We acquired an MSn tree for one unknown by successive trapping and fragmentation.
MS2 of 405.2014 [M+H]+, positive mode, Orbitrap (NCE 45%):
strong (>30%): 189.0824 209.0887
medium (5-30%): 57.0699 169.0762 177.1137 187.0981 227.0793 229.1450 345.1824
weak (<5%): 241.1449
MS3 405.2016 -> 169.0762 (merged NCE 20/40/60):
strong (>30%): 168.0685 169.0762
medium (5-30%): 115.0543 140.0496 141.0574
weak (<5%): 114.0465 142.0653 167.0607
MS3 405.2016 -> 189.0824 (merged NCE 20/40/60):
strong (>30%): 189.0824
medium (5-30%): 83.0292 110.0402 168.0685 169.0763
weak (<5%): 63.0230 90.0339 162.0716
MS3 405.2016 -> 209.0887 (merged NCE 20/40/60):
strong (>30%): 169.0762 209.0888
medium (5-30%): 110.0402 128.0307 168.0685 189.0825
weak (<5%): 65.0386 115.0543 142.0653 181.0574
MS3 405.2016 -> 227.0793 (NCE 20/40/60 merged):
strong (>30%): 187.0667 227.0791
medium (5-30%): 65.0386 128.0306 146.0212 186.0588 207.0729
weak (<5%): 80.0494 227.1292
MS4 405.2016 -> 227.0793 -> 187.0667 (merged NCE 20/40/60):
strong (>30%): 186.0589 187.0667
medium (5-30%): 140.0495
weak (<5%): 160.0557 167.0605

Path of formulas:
C20H24F3N6+ -(C9H14F2N4)-> C11H10FN2+
C20H24F3N6+ -(C9H13FN4)-> C11H11F2N2+
C20H24F3N6+ -(C9H14N4)-> C11H10F3N2+ -(F2H2)-> C11H8FN2+
1. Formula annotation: C20H23F3N6
2. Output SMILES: CC(C)(C)c1ccc2nnc(C3CCN(c4ncccc4C(F)(F)F)CC3)n2n1
